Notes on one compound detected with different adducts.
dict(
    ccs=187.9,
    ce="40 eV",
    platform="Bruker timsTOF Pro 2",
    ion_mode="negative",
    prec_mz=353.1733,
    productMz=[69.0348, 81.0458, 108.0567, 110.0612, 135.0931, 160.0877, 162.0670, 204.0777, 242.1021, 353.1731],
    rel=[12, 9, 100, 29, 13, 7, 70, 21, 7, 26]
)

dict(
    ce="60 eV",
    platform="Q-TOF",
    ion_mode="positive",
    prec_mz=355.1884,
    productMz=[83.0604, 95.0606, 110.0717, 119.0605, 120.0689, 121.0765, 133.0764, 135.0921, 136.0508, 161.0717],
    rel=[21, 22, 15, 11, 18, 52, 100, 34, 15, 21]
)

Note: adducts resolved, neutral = 354.1806 from 353.1733 as [M-H]-; 354.1811 from 355.1884 as [M+H]+.
FORMULA	C18H22N6O2
FRAGMENTS	from the [M+H]+ precursor, 161.0717 C9H9N2O+, 135.0921 C8H11N2+, 133.0764 C8H9N2+, 121.0765 C7H9N2+, 95.0606 C5H7N2+
NAME	(2S,3S)-1-cyclopropyl-2-(1-methyl-1H-imidazol-2-yl)-N-(2-methylpyrimidin-5-yl)-6-oxopiperidine-3-carboxamide
SMILES	Cc1ncc(NC(=O)C2CCC(=O)N(C3CC3)C2c2nccn2C)cn1
